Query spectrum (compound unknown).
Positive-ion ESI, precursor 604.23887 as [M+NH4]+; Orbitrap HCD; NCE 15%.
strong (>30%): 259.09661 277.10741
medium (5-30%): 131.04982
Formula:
C30H34O12
Annotation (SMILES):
CC1OC(OCC2OC(OC(=O)C=Cc3ccccc3)C(O)C(O)C2O)C(OC(=O)C=Cc2ccccc2)C(O)C1O
